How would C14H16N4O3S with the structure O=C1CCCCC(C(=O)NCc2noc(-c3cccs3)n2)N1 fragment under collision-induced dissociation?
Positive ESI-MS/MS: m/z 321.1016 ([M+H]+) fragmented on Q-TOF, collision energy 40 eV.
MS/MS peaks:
67.054 <267>
69.070 <374>
70.065 <76>
84.081 <676>
94.065 <286>
95.049 <218>
96.080 <50>
110.990 <375>
112.076 <1000>
123.092 <183>
124.050 <56>
124.076 <43>
135.012 <33>
165.013 <100>
275.096 <110>
